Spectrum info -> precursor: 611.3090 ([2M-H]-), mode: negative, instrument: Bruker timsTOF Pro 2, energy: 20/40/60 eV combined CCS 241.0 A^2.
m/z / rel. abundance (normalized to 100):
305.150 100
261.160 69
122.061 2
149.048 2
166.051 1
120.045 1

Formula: C16H22N2O4
Groups: carboxylic acid, amide, tertiary amine, pyrrolidine, furan
Smiles: C1Cc2occc2C(C(=O)O)N1C(=O)CN1CCC(C)(C)C1
